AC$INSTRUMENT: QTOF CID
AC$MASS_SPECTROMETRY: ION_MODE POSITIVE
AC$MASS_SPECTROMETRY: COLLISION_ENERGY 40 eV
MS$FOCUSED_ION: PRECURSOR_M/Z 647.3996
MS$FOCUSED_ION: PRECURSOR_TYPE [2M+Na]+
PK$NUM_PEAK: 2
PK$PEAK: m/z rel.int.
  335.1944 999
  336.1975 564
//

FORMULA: C16H28N2O4
